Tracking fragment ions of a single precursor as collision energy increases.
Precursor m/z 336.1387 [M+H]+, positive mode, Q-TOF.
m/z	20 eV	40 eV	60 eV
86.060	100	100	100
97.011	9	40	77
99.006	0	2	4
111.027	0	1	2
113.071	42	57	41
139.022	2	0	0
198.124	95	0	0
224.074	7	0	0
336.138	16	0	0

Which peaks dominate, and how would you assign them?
198.124 C9H16N3O2+, 113.071 C5H9N2O+, 97.011 C5H5S+, 86.060 C4H8NO+
Best-fit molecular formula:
C16H21N3O3S
Canonical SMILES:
CC(C)c1nnc(C2COCCN2C(=O)CCc2cccs2)o1
